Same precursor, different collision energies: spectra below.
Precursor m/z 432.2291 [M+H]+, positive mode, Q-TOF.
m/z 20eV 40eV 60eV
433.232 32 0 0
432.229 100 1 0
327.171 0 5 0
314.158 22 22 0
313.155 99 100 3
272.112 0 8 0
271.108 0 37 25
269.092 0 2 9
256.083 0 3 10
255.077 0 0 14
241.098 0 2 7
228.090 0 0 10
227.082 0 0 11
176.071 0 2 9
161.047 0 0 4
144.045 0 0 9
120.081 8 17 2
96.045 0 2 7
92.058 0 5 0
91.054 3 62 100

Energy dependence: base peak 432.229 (C26H30N3O3+) at low CE -> 91.054 (C7H7+) at high CE.
{"fragments": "313.155 C18H21N2O3+, 271.108 C15H15N2O3+, 255.077 C14H11N2O3+, 227.082 C13H11N2O2+, 120.081 C8H10N+, 91.054 C7H7+", "formula": "C26H29N3O3", "smiles": "CCCOc1ccc(C=Cc2nc3c(c(=O)[nH]2)CN(Cc2ccccc2)CC3)cc1OC"}
